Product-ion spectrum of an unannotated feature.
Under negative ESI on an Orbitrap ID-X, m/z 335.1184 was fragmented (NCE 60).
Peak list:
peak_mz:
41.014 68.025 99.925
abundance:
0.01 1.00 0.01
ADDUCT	[M-H]-
FORMULA	C15H20N4O3S
SMILES	c1cc(S(=O)(=O)NC(Cn2nccn2)C(C)C)ccc1C(C)=O
